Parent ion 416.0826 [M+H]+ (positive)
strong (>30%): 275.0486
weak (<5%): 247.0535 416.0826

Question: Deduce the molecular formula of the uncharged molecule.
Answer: C20H18ClN3O3S
Question: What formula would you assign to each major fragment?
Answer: 275.0486 C13H11N2O3S+; 247.0535 C12H11N2O2S+
Question: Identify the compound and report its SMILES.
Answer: COc1ccc(-n2ccnc(SCC(=O)NCc3ccccc3Cl)c2=O)cc1
Question: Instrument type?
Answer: Orbitrap ID-X
Question: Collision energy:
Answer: NCE 15%
